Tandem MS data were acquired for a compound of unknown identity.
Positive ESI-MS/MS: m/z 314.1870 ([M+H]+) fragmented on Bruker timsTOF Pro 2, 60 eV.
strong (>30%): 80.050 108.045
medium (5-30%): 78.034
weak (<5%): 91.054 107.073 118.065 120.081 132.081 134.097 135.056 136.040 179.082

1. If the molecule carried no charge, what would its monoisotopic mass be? 313.1790
2. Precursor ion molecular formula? C18H24N3O2+
3. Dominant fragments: 108.045 C6H6NO+, 80.050 C5H6N+, 78.034 C5H4N+
4. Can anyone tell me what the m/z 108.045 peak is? C6H6NO+
5. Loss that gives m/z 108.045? C12H18N2O
6. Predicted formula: C18H23N3O2
7. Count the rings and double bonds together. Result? 9
8. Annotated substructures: amide, aniline nitrogen, benzene ring, pyridine
9. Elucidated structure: CCN(CCNC(=O)Cn1ccccc1=O)c1ccccc1C
10. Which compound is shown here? N-{2-[ethyl(2-methylphenyl)amino]ethyl}-2-(2-oxo-1,2-dihydropyridin-1-yl)acetamide
